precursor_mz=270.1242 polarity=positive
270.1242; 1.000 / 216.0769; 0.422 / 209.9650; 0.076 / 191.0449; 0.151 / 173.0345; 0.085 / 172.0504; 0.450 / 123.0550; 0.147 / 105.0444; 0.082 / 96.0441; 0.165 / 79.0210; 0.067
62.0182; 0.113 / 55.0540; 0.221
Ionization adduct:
[M+H-H2O]+
Formulas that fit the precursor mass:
C8H17N9OS (-0.7 ppm), C8H23ClN5O2P (-1.0 ppm), C15H17N3O3 (+1.7 ppm), C13H19F2N3S (+2.5 ppm), C13H22NO4P (-4.0 ppm); 14 CHNOPSFCl formulas within 5 ppm
What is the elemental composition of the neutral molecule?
C15H17N3O3
Identify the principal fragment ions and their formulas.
216.0769 C11H10N3O2+; 172.0504 C9H6N3O+; 55.0540 C4H7+
What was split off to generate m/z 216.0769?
C4H6
Identify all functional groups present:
amide; alcohol; pyridine; pyrimidine
What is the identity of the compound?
N-cyclobutyl-N-(2-hydroxyethyl)-4-oxo-4H-pyrido[1,2-a]pyrimidine-3-carboxamide
Structure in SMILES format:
O=C(c1cnc2ccccn2c1=O)N(CCO)C1CCC1
Instrument:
Orbitrap ID-X
Which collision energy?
stepped or merged NCE 20/45/60
